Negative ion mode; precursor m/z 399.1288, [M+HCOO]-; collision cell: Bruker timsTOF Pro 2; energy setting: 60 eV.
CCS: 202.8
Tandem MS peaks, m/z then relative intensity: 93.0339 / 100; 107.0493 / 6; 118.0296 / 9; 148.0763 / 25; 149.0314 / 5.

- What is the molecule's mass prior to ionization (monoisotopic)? 354.1304
- Which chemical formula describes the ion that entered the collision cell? C17H18F3N4O4-
- m/z 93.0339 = C6H5O-
- Lost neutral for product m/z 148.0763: C8H8F3N3O3
- What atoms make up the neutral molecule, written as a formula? C16H17F3N4O2
- Ring/double-bond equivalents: 9
- Elucidated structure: CC1Oc2ccccc2C1NC(=O)NCc1cn(C)nc1C(F)(F)F
